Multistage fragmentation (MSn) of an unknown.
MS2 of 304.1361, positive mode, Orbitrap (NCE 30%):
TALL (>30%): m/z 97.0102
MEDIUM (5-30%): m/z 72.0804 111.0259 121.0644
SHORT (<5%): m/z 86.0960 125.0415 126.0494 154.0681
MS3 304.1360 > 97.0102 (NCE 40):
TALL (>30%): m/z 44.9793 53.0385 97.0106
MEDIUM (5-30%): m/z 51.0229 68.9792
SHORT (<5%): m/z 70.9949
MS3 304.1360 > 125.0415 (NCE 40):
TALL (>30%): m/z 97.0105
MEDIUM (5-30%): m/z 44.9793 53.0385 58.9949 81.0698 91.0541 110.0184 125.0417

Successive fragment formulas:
C17H22NO2S+ -(C12H17NO2)-> C5H5S+
C17H22NO2S+ -(C10H13NO2)-> C7H9S+
Question: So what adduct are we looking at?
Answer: [M+H]+
Question: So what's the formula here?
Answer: C17H21NO2S
Question: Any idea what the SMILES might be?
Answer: CCCN(Cc1ccsc1)C(=O)C(C)Oc1ccccc1
